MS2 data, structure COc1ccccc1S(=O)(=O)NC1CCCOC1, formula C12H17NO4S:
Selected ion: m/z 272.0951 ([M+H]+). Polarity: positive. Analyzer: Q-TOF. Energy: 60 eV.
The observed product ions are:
77.039; 100 (C6H5+)
92.026; 13 (C6H4O+)
79.055; 7 (C6H7+)
85.066; 4 (C5H9O+)
67.055; 4 (C5H7+)
108.057; 2 (C7H8O+)
